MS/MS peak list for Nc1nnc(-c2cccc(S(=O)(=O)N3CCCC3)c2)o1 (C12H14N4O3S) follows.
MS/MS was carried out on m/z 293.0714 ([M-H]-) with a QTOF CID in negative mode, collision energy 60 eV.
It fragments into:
0-5%	134.048
5-30%	82.006, 92.028, 102.041, 116.039, 134.027
30-100%	63.963, 64.971, 118.030, 159.045
CCS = 165.7
